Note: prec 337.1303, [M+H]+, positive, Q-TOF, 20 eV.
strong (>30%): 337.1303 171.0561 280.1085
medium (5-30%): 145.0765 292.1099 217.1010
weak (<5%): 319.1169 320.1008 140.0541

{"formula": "C18H16N4O3", "smiles": "NC(=O)COc1cccc(NC(=O)c2cnn(-c3ccccc3)c2)c1"}
